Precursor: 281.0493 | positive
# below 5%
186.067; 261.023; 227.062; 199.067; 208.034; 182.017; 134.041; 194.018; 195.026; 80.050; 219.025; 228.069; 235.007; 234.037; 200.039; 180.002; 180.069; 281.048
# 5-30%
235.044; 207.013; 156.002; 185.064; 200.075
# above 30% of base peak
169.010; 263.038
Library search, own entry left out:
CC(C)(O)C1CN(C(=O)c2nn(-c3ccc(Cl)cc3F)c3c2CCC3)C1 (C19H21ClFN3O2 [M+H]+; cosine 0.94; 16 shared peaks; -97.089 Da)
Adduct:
[M+H]+
Formula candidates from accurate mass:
C6H10ClFN8S (-0.5 ppm), C5H12Cl2F2N6O (+0.9 ppm), C13H10ClFN2O2 (+1.9 ppm), C10H11ClF2N2O3 (-2.2 ppm), C7H14F2O7S (-2.9 ppm); 53 CHNOPSFCl formulas within 10 ppm
Molecular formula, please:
C13H10ClFN2O2
MS2 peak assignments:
263.038 C13H9ClFN2O+, 235.044 C12H9ClFN2+, 207.013 C10H5ClFN2+
Key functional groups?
carboxylic acid, benzene ring, pyrazole, aryl fluoride, aryl chloride
Proposed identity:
1-(4-chloro-2-fluorophenyl)-1H,4H,5H,6H-cyclopenta[c]pyrazole-3-carboxylic acid
Give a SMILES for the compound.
O=C(O)c1nn(-c2ccc(Cl)cc2F)c2c1CCC2
Which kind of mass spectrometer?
Bruker timsTOF Pro 2
Energy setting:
40 eV
CCS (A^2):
159.8
